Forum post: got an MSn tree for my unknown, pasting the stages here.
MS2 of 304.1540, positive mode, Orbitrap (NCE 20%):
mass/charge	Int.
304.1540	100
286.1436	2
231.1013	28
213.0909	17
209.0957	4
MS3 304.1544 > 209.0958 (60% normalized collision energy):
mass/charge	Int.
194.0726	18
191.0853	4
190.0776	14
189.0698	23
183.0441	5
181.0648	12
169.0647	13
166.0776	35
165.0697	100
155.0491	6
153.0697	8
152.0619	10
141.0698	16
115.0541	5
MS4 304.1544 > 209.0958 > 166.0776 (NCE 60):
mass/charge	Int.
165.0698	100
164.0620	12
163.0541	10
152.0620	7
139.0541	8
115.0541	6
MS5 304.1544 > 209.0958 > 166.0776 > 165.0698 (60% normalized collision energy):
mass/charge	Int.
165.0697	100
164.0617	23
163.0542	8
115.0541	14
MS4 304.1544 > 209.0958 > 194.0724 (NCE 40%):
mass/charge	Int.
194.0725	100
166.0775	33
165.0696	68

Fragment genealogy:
C17H22NO4+ -(C2H9NO3)-> C15H13O+ -(C2H3O)-> C13H10+ -(H)-> C13H9+
C17H22NO4+ -(C2H9NO3)-> C15H13O+ -(CH3)-> C14H10O+
1. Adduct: [M+H]+
2. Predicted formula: C17H21NO4
3. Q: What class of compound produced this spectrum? Alkaloids and derivatives / Amaryllidaceae alkaloids
4. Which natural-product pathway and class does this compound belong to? Alkaloids / Tyrosine alkaloids / Amarylidaceae alkaloids
5. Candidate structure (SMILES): COc1ccc2c3c1OC1CC(O)C=CC31CC[N+](C)([O-])C2
6. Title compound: Galanthamine N-Oxide
